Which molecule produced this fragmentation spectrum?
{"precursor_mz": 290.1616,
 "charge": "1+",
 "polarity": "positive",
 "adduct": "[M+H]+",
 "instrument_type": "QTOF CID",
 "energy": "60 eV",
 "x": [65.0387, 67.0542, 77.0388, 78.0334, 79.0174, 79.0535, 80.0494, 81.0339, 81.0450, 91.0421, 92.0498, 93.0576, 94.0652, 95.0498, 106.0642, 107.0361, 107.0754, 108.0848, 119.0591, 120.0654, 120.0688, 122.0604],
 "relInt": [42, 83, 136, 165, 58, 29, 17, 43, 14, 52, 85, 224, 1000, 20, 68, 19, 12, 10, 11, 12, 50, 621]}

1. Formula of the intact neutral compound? C14H19N5O2
2. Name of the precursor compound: 4-[(6-methoxypyridin-3-yl)methyl]-2-(4-methyl-4H-1,2,4-triazol-3-yl)morpholine
3. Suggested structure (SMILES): COc1ccc(CN2CCOC(c3nncn3C)C2)cn1
